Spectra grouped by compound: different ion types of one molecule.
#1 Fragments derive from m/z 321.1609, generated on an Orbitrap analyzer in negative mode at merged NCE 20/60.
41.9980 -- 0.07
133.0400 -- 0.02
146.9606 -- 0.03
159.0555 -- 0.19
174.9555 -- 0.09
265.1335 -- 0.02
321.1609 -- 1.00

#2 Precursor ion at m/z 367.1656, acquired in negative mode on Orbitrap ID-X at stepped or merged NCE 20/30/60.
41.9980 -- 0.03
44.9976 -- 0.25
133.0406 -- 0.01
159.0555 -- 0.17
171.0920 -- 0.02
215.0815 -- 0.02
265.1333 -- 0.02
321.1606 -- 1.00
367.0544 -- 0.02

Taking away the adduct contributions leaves 322.1682 from 321.1609 as [M-H]-; 322.1674 from 367.1656 as [M+HCOO]-.
1. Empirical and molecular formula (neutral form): C20H22N2O2
2. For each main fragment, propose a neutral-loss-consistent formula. from the [M+HCOO]- precursor, 321.1606 C20H21N2O2-, 159.0555 C9H7N2O-
3. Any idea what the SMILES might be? Cc1cc(C)cc(C(=O)Nc2cccc(N3CCCCC3=O)c2)c1
4. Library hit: 3,5-dimethyl-N-[3-(2-oxopiperidin-1-yl)phenyl]benzamide
